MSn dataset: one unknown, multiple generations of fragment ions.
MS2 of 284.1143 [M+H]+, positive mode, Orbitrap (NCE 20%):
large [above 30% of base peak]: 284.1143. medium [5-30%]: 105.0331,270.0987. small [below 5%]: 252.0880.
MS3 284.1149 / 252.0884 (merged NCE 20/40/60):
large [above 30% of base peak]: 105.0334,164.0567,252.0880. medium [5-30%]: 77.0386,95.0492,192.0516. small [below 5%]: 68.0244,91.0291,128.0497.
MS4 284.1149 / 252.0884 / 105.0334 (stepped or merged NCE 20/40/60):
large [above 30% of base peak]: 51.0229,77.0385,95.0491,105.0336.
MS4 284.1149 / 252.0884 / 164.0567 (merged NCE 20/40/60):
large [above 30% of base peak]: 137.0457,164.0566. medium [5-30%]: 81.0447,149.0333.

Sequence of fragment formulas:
C14H14N5O2+, minus CH4O gives C13H10N5O+, minus C7H4 gives C6H6N5O+
Neutral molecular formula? C14H13N5O2. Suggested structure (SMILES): c1(COC)ncc(-c2noc(-c3ccccc3)n2)c(N)n1.
